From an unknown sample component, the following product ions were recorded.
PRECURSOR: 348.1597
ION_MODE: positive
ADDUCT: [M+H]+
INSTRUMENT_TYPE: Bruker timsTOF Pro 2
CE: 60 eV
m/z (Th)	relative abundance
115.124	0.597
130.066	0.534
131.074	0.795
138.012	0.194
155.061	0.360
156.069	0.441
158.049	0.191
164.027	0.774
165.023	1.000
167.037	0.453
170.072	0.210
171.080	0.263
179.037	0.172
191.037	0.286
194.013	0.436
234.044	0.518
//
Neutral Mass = 347.1513
Precursor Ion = C17H23ClN5O+
Formula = C17H22ClN5O
Smiles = Cc1cc(NC(=O)N2CCCN(C)CC2)nn1-c1ccc(Cl)cc1
